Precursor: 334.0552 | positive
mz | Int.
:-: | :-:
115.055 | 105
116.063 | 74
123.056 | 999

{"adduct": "[M+H]+", "formula": "C15H16BrN3O", "fragments": "123.056 C6H7N2O+, 116.063 C9H8+, 115.055 C9H7+", "groups": "amide; benzene ring; pyrazole; aryl bromide", "smiles": "Cc1cc(C(=O)NC2(c3cccc(Br)c3)CC2)nn1C", "instrument": "Bruker timsTOF Pro 2", "collision_energy": "60 eV", "ccs": "173.2"}
